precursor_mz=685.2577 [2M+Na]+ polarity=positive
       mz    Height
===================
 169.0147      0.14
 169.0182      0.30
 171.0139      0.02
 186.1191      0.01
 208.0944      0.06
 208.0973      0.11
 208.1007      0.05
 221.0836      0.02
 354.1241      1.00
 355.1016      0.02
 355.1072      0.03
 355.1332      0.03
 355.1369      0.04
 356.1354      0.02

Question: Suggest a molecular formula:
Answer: C17H21N3O2S
Question: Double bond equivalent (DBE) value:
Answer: 9
Question: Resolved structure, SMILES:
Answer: C1CC1NC(=O)CS(=O)Cc1ccc(-n2nc(C)cc2C)cc1
Question: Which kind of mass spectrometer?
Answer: Bruker timsTOF Pro 2
Question: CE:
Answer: 20/40/60 eV combined
Question: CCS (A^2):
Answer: 249.5
